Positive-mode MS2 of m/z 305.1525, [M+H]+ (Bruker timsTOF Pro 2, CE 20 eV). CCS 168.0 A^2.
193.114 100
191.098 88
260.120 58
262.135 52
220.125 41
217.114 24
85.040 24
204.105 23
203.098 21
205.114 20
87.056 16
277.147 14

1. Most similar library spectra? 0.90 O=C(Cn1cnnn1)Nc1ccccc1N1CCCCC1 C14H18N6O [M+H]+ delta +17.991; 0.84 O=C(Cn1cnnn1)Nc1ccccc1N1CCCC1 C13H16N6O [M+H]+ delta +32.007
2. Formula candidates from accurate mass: C14H17FN6O (+1.4 ppm), C12H22FN4O2P (-4.0 ppm), C11H23F3N2O2S (+6.5 ppm); 30 CHNOPSFCl formulas within 10 ppm
3. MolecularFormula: C14H17FN6O
4. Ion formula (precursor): C14H18FN6O+
5. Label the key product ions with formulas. 217.114 C13H14FN2+, 205.114 C12H14FN2+, 204.105 C12H13FN2+, 203.098 C12H12FN2+, 193.114 C11H14FN2+, 191.098 C11H12FN2+
6. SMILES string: O=C(Cn1cnnn1)Nc1cc(F)ccc1N1CCCCC1
